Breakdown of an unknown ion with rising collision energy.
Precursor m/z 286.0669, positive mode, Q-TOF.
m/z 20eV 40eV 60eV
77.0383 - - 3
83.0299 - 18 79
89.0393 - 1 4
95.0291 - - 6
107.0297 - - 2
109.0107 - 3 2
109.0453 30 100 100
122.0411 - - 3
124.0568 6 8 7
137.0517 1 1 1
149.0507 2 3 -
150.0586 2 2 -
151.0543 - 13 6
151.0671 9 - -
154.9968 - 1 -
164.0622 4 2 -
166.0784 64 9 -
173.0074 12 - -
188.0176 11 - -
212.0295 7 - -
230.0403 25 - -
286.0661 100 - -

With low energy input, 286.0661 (C11H13FN3O3S+) is the prominent product ion; with high energy input, 109.0453 (C7H6F+) is.
PRECURSOR_TYPE:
[M+H]+
Which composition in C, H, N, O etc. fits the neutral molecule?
C11H12FN3O3S
Molecular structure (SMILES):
CCc1nc(NS(=O)(=O)c2cccc(F)c2C)no1
